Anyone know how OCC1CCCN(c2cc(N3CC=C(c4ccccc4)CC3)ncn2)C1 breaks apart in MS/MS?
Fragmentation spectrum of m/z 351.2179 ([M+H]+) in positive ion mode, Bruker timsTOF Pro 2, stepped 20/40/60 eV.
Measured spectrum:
# MAJOR (above 30% of base peak)
221.1408	351.2199
# MODERATE (5-30%)
135.0671	149.0826	203.1296
# MINOR (below 5%)
95.0610	123.0671	161.0849	175.0985
CCS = 195.0
